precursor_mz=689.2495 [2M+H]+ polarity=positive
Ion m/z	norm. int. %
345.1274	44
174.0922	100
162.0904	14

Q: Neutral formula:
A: C18H20N2O3S
Q: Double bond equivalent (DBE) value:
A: 10
Q: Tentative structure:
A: Cc1occc1SCC(=O)NCc1ccc(N2CCCC2=O)cc1
Q: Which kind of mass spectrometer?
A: Bruker timsTOF Pro 2
Q: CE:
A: stepped 20/40/60 eV
Q: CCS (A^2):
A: 252.9
